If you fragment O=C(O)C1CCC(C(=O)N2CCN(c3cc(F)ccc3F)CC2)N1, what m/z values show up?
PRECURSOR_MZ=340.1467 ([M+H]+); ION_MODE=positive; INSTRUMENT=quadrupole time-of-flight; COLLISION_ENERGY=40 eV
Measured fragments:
up to 5%: [197.090 [C10H11F2N2+]	96.045	251.100 [C13H13F2N2O+]]
5 to 30%: [68.050 [C4H6N+]	294.142 [C15H18F2N3O+]]
over 30%: [199.105 [C10H13F2N2+]	114.056 [C5H8NO2+]	156.063 [C8H8F2N+]]
Collision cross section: 180.4
